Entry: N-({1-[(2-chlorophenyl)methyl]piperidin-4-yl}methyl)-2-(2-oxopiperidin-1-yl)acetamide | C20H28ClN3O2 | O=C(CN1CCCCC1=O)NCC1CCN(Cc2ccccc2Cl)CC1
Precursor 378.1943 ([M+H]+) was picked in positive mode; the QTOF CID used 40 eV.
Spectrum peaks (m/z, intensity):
{112.076 | 999 (C6H10NO+); 140.071 | 287 (C7H10NO2+); 84.082 | 270 (C5H10N+); 125.016 | 218 (C7H6Cl+); 222.105 | 120 (C13H17ClN+); 378.196 | 30 (C20H29ClN3O2+); 239.132 | 22 (C13H20ClN2+)}
Collision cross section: 184.3
